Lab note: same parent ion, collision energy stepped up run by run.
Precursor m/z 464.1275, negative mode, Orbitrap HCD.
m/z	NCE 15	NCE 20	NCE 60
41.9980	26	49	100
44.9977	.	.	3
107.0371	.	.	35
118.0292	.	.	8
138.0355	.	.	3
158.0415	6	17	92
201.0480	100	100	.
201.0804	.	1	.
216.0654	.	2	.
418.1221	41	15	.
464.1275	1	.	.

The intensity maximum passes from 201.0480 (C8H7F2N2O2-) at low energy to 41.9980 (CNO-) at high energy.
Question: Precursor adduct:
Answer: [M+HCOO]-
Question: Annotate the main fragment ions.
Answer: 418.1221 C20H18F2N3O5-; 201.0480 C8H7F2N2O2-; 107.0371 C6H5NO-; 41.9980 CNO-
Question: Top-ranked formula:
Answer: C20H19F2N3O5
Question: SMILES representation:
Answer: O=C(Nc1ccc(OC(F)F)cc1)NC1CC(=O)N(c2ccc3c(c2)OCCO3)C1
